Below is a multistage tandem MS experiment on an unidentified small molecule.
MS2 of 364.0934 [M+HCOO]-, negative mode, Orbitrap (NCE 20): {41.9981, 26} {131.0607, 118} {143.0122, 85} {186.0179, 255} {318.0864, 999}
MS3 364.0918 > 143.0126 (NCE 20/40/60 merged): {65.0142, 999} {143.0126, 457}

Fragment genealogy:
C14H15ClN7O3- -(C10H11N3O3)-> C4H4ClN4-
Anyone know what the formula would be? C13H14ClN7O. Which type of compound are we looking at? Pyrazines. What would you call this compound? Benzamil. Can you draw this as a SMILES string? NC(=NCc1ccccc1)NC(=O)c1nc(Cl)c(N)nc1N.
